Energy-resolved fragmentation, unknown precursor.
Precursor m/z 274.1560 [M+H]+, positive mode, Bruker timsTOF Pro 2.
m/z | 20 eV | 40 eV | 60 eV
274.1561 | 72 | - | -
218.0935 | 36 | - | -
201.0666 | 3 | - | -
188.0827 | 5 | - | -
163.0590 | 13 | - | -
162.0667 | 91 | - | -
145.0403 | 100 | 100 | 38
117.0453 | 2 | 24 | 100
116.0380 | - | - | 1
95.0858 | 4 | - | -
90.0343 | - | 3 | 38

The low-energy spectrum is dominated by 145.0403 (C8H5N2O+), the high-energy spectrum by 117.0453 (C7H5N2+).
fragments: 218.0935 C11H12N3O2+, 162.0667 C8H8N3O+, 145.0403 C8H5N2O+, 117.0453 C7H5N2+, 90.0343 C6H4N+
formula: C15H19N3O2
smiles: CC1(C)CC(NC(=O)c2cc3cccnc3[nH]2)CCO1
name: N-(2,2-dimethyloxan-4-yl)-1H-pyrrolo[2,3-b]pyridine-2-carboxamide
